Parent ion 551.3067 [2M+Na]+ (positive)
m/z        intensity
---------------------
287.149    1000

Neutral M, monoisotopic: 264.1586
Empirical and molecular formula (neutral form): C13H20N4O2
Which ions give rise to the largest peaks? 287.149 C13H20N4NaO2+
MS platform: Bruker timsTOF Pro 2
CE: stepped 20/40/60 eV
CCS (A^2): 237.7
